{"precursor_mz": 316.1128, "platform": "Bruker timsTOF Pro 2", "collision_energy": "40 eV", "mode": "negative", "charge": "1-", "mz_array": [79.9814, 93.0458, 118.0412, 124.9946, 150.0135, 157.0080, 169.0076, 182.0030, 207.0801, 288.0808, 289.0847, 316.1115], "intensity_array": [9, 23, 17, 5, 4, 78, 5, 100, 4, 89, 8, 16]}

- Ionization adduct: [M-H]-
- Formula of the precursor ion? C16H18N3O2S-
- Any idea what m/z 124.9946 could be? C5H3NOS-
- What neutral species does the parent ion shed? C2H4 (ethylene) to 288.0808
- MolecularFormula: C16H19N3O2S
- Give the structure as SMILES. n1cccc(S(N)(=O)=O)c1NCC1(c2ccccc2)CCC1
